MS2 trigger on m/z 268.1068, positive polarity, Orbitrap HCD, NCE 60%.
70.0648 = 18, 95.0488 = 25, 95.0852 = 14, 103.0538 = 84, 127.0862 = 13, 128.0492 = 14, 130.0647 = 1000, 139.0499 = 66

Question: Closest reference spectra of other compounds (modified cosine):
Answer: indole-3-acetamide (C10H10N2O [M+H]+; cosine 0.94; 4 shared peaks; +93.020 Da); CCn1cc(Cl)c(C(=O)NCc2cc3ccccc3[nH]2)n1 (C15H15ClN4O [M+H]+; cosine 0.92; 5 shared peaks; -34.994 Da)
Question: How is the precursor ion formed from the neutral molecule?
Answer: [M+H]+
Question: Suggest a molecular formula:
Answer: C15H13N3O2
Question: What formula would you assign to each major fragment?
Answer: 139.0499 C6H7N2O2+, 130.0647 C9H8N+
Question: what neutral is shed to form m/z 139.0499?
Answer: C9H7N
Question: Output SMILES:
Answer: O=C(NCc1cc2ccccc2[nH]1)c1cc[nH]c(=O)c1
